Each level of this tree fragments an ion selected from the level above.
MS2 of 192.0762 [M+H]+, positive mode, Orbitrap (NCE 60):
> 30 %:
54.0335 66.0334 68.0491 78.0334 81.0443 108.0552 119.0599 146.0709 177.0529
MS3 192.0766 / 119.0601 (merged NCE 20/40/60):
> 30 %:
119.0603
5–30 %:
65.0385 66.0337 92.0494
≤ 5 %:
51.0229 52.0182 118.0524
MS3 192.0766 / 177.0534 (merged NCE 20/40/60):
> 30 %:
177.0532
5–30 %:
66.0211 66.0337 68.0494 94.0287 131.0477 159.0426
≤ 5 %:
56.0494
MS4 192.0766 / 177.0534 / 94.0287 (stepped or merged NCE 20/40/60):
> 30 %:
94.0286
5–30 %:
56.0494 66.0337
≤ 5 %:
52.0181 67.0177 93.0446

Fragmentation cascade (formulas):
C9H10N3O2+, minus CH3 gives C8H7N3O2+
1. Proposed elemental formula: C9H9N3O2
2. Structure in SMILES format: Cc1cc2ncc(C(=O)O)c(C)n2n1
3. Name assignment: 2,7-dimethylpyrazolo[1,5-a]pyrimidine-6-carboxylic acid
